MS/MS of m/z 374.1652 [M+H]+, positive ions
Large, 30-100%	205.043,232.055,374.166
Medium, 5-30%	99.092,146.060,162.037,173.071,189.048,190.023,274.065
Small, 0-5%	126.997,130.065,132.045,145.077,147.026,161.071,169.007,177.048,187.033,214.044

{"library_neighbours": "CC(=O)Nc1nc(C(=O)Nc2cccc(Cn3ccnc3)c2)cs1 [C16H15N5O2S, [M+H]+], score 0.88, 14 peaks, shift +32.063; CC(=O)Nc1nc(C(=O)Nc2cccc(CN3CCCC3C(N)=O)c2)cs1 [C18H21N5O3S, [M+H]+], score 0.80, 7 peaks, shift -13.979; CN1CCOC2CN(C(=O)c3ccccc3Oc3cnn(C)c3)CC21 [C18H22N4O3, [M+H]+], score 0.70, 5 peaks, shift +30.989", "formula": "C18H23N5O2S", "precursor_ion": "C18H24N5O2S+", "fragments": "274.065 C13H12N3O2S+, 232.055 C11H10N3OS+, 205.043 C10H9N2OS+", "groups": "amide; tertiary amine; benzene ring; piperazine; thiazole", "smiles": "CC(=O)Nc1nc(C(=O)Nc2cccc(CN3CCN(C)CC3)c2)cs1", "instrument": "Bruker timsTOF Pro 2", "collision_energy": "20/40/60 eV combined", "ccs": "194.4"}
